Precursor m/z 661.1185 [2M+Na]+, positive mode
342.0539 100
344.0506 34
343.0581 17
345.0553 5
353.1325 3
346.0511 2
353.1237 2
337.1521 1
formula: C13H18ClNO4S
instrument: Bruker timsTOF Pro 2
collision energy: 20 eV
ccs: 256.6
